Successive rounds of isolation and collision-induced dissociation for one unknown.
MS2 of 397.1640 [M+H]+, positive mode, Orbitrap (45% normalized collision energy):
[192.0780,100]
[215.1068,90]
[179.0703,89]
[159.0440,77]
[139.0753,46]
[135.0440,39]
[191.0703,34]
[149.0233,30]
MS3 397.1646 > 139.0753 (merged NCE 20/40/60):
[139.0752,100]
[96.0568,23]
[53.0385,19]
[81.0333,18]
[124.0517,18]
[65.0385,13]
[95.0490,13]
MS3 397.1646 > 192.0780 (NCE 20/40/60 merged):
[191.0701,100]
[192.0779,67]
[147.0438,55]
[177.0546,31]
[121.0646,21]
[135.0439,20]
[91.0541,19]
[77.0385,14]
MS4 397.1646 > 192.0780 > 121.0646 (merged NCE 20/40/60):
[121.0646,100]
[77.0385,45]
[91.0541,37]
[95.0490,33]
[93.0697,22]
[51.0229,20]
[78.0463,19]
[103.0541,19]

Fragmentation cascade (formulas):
C23H25O6+ -(C15H14O4)-> C8H11O2+
C23H25O6+ -(C12H13O3)-> C11H12O3+ -(C3H3O2)-> C8H9O+
1. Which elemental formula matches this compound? C23H24O6
2. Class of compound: Phenylpropanoids and polyketides > Isoflavonoids
3. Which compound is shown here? Dihydrorotenone
4. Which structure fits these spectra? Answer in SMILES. COc1cc2c(cc1OC)C1C(=O)c3ccc4c(c3OC1CO2)CC(C(C)C)O4
5. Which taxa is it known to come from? Tephrosia candida
